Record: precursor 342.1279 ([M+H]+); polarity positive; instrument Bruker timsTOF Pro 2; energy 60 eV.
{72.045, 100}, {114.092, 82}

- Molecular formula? C18H19N3O2S
- Parent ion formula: C18H20N3O2S+
- Peak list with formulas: 114.092 C6H12NO+; 72.045 C3H6NO+
- Suggested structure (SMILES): CN(C)C(=O)CCCSc1nnc(-c2cccc3ccccc23)o1
